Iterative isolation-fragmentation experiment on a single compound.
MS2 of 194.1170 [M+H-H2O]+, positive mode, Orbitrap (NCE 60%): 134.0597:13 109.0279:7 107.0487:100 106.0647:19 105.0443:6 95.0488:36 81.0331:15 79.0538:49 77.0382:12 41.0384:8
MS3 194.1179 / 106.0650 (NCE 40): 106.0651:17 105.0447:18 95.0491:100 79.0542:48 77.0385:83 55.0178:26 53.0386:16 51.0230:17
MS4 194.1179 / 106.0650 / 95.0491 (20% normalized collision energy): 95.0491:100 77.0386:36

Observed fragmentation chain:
C11H16NO2+, minus C4H8O2 gives C7H8N+
{"formula": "C11H17NO3", "class": "Benzenediols", "smiles": "CC(C)NCC(O)c1ccc(O)c(O)c1", "name": "Isoproterenol"}
